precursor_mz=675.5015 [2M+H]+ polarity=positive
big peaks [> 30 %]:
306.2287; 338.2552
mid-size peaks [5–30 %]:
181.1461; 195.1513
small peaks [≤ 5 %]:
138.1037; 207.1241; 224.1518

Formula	C17H31N5O2
Precursor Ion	C34H63N10O4+
Fragments	338.2552 C17H32N5O2+; 306.2287 C16H28N5O+; 181.1461 C9H17N4+
Groups	methoxy; urea
Name	N-(2-ethyl-2-methoxybutyl)-8-methyl-3-(propan-2-yl)-5H,6H,7H,8H-[1,2,4]triazolo[4,3-a]pyrazine-7-carboxamide
Smiles	CCC(CC)(CNC(=O)N1CCn2c(C(C)C)nnc2C1C)OC
Instrument	Bruker timsTOF Pro 2
Collision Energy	stepped 20/40/60 eV
Ccs	270.1
